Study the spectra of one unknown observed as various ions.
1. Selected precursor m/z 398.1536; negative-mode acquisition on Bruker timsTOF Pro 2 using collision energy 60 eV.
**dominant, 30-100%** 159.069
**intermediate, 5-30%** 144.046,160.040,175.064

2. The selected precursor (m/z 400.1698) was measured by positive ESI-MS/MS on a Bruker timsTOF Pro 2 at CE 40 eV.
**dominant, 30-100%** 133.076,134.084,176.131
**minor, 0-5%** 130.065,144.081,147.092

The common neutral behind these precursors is 399.1609 from 398.1536 as [M-H]-, 399.1625 from 400.1698 as [M+H]+.
Which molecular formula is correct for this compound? C21H25N3O3S. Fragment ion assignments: from the [M+H]+ precursor, 176.131 C11H16N2+; 147.092 C9H11N2+; 134.084 C8H10N2+; 133.076 C8H9N2+; 130.065 C9H8N+. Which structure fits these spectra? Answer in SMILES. CC1CN(C)c2ccccc2N(S(=O)(=O)c2ccc3c(c2)C(C)(C)C(=O)N3)C1.
